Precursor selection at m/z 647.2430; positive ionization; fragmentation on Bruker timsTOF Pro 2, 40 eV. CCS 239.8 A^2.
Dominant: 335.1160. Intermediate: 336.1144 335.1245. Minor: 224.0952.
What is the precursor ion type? [2M+Na]+. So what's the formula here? C18H17FN2O2.
